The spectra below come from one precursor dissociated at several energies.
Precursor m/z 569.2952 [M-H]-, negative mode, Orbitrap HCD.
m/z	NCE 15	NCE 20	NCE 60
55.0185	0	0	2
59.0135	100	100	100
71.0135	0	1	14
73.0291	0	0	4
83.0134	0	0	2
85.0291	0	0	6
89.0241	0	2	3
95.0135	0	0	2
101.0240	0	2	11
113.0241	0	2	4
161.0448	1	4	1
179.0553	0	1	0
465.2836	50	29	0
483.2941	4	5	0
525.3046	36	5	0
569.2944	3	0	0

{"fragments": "525.3046 C28H45O9-; 465.2836 C26H41O7-; 101.0240 C4H5O3-; 71.0135 C3H3O2-; 59.0135 C2H3O2-", "formula": "C29H46O11", "class": "Terpene glycosides", "smiles": "C=C1C(OC2OC(CO)C(O)C(O)C2O)CC2C(C)(C)C(O)CCC2(C)C1CCC(C)=CCOC(=O)CC(=O)O"}
